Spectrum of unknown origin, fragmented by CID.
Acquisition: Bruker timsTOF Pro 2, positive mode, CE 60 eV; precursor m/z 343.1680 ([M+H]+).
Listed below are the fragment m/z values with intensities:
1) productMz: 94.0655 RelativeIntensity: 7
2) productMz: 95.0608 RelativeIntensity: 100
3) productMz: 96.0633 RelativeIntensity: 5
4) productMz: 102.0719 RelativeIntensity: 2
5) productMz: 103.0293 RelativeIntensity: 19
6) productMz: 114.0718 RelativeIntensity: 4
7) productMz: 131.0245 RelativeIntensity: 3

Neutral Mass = 342.1604
Precursor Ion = C17H20FN6O+
Fragments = 103.0293 C6H3N2+; 95.0608 C5H7N2+; 94.0655 C6H8N+
Formula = C17H19FN6O
Rdbe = 11
Groups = amide; tertiary amine; nitrile; pyridine; pyrrolidine; imidazole
Smiles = Cn1ccnc1CN1CC(F)CC1CNC(=O)c1ccc(C#N)cn1
